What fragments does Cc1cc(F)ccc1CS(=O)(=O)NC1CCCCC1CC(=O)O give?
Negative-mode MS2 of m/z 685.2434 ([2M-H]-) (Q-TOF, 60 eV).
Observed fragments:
abundant, 30-100%: [156.103 [C8H14NO2-]	342.119 [C16H21FNO4S-]]
less abundant, 5-30%: [176.074 [C7H14NO2S-]	185.007	202.033]
low abundance, 0-5%: [138.091 [C8H12NO-]]
